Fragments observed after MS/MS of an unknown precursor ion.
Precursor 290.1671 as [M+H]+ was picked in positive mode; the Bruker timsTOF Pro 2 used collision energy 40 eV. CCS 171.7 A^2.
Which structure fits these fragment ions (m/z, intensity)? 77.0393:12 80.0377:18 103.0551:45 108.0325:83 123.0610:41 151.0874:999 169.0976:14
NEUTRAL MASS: 289.1590
PRECURSOR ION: C16H21FN3O+
FRAGMENTS: 151.0874 C8H11N2O+; 123.0610 C8H8F+; 108.0325 C5H4N2O+
FORMULA: C16H20FN3O
RDBE: 8
GROUPS: amide, benzene ring, pyrazole, aryl fluoride
SMILES: CC(C)Cc1cc(C(=O)NCCc2ccc(F)cc2)[nH]n1
